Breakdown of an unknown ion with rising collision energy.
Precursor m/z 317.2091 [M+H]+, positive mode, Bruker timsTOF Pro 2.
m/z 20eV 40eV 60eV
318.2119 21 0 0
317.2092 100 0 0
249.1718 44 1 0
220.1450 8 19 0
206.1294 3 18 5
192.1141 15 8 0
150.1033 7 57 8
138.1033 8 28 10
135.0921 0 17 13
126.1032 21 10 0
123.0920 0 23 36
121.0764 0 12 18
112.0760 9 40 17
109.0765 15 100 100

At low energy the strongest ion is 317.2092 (C16H25N6O+), but at high energy 109.0765 (C6H9N2+) outgrows it.
FRAGMENTS	249.1718 C13H21N4O+, 220.1450 C12H18N3O+, 206.1294 C11H16N3O+, 192.1141 C10H14N3O+, 150.1033 C8H12N3+, 138.1033 C7H12N3+, 135.0921 C8H11N2+, 126.1032 C6H12N3+
FORMULA	C16H24N6O
SMILES	Cc1c(C2CNCC2C(=O)N(C)CCn2cccn2)cnn1C
